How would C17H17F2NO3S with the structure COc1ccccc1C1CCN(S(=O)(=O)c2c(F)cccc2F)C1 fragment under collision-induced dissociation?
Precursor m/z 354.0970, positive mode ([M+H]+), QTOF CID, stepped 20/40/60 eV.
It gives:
161.0968;1.00 | 246.0403;0.86
176.9824;0.64 | 113.0202;0.32
129.0153;0.29 | 91.0548;0.28
146.0731;0.22 | 206.0088;0.21
121.0654;0.19 | 131.0498;0.13
141.0266;0.09 | 119.0495;0.08
107.0497;0.08 | 354.0968;0.07
129.0702;0.07 | 105.0702;0.06
101.0205;0.06 | 128.0624;0.06
